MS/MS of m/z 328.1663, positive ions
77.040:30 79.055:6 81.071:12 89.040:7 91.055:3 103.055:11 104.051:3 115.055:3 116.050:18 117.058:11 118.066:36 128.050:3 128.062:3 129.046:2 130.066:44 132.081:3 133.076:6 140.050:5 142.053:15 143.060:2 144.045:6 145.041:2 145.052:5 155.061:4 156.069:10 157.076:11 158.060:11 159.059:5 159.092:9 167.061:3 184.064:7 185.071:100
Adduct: [M+H]+
Neutral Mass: 327.1583
Candidate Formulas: C15H22FN3O4 (-1.3 ppm), C18H21N3O3 (+2.2 ppm), C10H26ClN7OS (-5.5 ppm), C11H26FN5OS2 (+8.4 ppm), C12H26ClN3O5 (+8.9 ppm); 36 CHNOPSFCl formulas within 10 ppm
Formula: C18H21N3O3
Precursor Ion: C18H22N3O3+
Fragments: 185.071 C11H9N2O+, 159.092 C10H11N2+, 157.076 C10H9N2+, 156.069 C10H8N2+, 142.053 C9H6N2+, 89.040 C7H5+, 81.071 C6H9+, 77.040 C6H5+
Smiles: Cc1c(C(=O)NC2CCCCC2C(=O)O)cnn1-c1ccccc1
Name: rac-(1R,2S)-2-(5-methyl-1-phenyl-1H-pyrazole-4-amido)cyclohexane-1-carboxylic acid
Instrument: Bruker timsTOF Pro 2
Collision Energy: 60 eV
Ccs: 184.9
